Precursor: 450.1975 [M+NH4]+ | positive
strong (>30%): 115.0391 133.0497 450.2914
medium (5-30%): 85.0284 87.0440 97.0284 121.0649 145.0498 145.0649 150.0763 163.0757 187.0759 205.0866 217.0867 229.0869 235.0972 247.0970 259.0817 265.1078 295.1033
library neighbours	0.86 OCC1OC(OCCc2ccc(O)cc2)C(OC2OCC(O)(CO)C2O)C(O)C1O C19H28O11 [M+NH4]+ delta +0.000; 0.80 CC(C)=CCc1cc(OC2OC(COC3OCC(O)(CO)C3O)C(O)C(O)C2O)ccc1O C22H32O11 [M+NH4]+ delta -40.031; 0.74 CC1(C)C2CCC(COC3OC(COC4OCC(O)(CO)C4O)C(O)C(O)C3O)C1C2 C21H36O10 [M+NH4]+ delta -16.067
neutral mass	432.1632
candidate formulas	C19H28O11 (+1.2 ppm), C13H26F6N4O3S (+1.6 ppm), C17H25FN4O8 (-4.6 ppm), C12H25FN6O10 (+4.8 ppm); 98 CHNOPSFCl formulas within 5 ppm
formula	C19H28O11
name	Osmanthuside H
smiles	OCC1(O)COC(OCC2OC(OCCc3ccc(O)cc3)C(O)C(O)C2O)C1O
instrument	Orbitrap ID-X
collision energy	20% (normalized)
